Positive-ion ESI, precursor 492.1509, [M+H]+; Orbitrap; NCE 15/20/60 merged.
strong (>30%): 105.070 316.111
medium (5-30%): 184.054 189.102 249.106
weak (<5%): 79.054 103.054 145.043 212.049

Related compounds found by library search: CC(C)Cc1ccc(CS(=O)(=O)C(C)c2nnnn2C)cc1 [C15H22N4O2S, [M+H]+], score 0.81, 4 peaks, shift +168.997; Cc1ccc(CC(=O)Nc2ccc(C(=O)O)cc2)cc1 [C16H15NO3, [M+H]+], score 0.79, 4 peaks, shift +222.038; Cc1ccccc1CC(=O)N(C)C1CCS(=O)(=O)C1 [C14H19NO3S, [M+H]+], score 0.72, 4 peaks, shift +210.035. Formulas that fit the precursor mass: C19H30ClN5O4S2 (+1.7 ppm), C21H21F3N7O2P (-2.1 ppm), C25H25N5O2S2 (-2.7 ppm), C18H22F4N7O3P (-4.4 ppm), C13H30F4N5O4PS2 (+4.7 ppm); 182 CHNOPSFCl formulas within 5 ppm. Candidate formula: C25H25N5O2S2. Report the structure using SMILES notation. CCC(Sc1nc(=O)cc(N)n1CCc1ccccc1)C(=O)Nc1nc(-c2ccccc2)cs1.
